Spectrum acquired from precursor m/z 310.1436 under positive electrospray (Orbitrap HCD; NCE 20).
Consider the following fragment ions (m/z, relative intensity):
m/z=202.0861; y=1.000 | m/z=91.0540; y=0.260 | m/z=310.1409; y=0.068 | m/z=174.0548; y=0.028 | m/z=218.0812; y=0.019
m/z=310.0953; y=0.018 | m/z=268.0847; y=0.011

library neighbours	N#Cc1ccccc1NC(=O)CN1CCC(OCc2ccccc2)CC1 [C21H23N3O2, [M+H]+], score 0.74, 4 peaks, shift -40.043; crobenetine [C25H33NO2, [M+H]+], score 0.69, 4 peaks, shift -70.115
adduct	[M+H]+
candidate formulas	C19H19NO3 (-0.5 ppm), C9H17F2N7O3 (+0.7 ppm), C13H25Cl2N3O (-3.7 ppm), C16H20FNO4 (-4.2 ppm); 18 CHNOPSFCl formulas within 5 ppm
formula	C19H19NO3
fragments	202.0861 C12H12NO2+; 91.0540 C7H7+
diagnostic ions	91.0540 = benzyl/tropylium
smiles	O=c1c(CCCOCc2ccccc2)c(O)[nH]c2ccccc12
